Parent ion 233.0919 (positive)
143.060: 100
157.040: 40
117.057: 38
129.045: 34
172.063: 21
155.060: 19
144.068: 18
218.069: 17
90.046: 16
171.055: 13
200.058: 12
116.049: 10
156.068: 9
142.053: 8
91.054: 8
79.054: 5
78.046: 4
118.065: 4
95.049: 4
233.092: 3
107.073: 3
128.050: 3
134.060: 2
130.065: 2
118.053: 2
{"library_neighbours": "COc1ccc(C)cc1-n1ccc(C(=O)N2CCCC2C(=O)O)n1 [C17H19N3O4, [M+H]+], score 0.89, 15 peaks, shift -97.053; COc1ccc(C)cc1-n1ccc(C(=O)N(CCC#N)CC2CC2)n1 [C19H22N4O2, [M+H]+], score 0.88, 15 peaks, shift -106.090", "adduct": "[M+H]+", "candidate_formulas": "C10H14F2N2S (+0.2 ppm), C12H12N2O3 (-0.7 ppm), C6H13N6O2P (+3.7 ppm); 8 CHNOPSFCl formulas within 5 ppm", "formula": "C12H12N2O3", "precursor_ion": "C12H13N2O3+", "smiles": "COc1ccc(C)cc1-n1ccc(C(=O)O)n1", "instrument": "Orbitrap ID-X", "collision_energy": "NCE 60"}
